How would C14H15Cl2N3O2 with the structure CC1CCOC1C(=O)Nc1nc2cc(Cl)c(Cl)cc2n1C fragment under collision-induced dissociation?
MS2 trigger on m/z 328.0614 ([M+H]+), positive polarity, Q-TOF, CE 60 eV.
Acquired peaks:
Moderate (5–30 %): [152.0137; 153.0215; 164.0012 [C7H3ClN3+]; 164.0133; 166.0177; 172.0504 [C9H6N3O+]; 174.9821; 178.0173 [C8H5ClN3+]; 179.0239; 199.9900; 206.0120 [C9H5ClN3O+]]
Intense (> 30 %): [85.0651 [C5H9O+]; 180.0325 [C8H7ClN3+]; 181.0403; 200.9860; 207.0195; 216.0094 [C8H8Cl2N3+]; 226.9646; 241.9883 [C9H6Cl2N3O+]]
Collision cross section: 174.5
